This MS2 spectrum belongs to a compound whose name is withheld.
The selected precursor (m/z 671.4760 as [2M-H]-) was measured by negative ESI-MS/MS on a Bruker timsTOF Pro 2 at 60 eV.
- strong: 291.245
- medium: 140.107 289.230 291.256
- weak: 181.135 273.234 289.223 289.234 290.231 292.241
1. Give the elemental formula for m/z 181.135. C10H17N2O-
2. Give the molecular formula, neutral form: C19H32N2O3
3. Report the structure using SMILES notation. C1CCCCC(C(=O)O)(C(=O)NCC2CCN(CC3CC3)CC2)C1
